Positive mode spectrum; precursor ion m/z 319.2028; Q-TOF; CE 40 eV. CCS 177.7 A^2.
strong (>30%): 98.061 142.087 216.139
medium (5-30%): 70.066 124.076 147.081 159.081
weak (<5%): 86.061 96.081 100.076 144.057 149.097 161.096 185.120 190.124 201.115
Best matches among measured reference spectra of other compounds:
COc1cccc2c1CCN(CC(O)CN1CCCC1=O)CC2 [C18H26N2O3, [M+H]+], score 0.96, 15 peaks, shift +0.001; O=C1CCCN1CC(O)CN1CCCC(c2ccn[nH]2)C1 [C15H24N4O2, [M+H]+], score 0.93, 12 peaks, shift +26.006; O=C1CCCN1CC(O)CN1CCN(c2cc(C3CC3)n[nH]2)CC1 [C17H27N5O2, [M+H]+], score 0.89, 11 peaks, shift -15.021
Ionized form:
[M+H]+
Elemental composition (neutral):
C18H26N2O3
Top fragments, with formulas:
216.139 C14H18NO+; 142.087 C7H12NO2+; 124.076 C7H10NO+; 98.061 C5H8NO+; 70.066 C4H8N+
Which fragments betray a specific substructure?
70.066 = pyrrolinium (proline/pyrrolidine immonium)
Contained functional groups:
lactam, alcohol, methoxy, tertiary amine, benzene ring
Molecular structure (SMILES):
COc1ccc2c(c1)CCN(CC(O)CN1CCCC1=O)CC2
